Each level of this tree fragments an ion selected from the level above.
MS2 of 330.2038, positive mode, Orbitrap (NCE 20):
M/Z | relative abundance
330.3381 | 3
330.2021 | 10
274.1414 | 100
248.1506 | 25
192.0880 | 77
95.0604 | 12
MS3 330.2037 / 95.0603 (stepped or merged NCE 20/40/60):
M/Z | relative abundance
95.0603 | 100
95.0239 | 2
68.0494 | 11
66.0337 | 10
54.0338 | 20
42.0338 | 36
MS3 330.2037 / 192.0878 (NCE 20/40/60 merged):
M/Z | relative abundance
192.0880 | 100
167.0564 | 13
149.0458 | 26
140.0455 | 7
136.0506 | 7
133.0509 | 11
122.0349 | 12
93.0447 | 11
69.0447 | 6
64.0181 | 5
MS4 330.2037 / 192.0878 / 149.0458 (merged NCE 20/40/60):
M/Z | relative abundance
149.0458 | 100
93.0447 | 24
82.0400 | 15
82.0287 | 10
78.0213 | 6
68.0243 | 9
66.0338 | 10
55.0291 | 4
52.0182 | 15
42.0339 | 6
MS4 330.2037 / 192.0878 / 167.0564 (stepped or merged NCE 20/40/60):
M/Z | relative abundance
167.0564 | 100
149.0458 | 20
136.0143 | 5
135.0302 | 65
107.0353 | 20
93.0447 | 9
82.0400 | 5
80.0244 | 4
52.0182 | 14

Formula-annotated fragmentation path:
C16H24N7O+, minus C11H17N5O gives C5H7N2+
C16H24N7O+, minus C8H14N2 gives C8H10N5O+, minus C2H5N gives C6H5N4O+
adduct	[M+H]+
formula	C16H23N7O
smiles	COc1nc(N(C)Cc2cnn(C)c2)nc2c1cnn2C(C)(C)C
